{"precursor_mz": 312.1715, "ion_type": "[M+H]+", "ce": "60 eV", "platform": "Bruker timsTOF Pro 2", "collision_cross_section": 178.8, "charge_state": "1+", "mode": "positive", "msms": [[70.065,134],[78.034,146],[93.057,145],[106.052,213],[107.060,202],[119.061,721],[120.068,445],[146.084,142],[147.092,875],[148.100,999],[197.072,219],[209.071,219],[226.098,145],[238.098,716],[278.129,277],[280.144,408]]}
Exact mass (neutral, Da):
311.1634
Which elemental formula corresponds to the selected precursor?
C18H22N3O2+
For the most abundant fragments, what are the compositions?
280.144 C17H18N3O+, 278.129 C17H16N3O+, 238.098 C14H12N3O+, 209.071 C13H9N2O+, 148.100 C9H12N2+, 147.092 C9H11N2+, 120.068 C7H8N2+, 119.061 C7H7N2+
How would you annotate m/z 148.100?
C9H12N2+
Which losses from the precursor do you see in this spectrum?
CH4O (methanol) to 280.144
Formula:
C18H21N3O2
What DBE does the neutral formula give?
10
Groups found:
amide, methoxy, aniline nitrogen, benzene ring, pyridine, pyrrolidine
Assigned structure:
c1ccc(C)c(NC(=O)c2ccc(N3CCCC3)nc2)c1OC
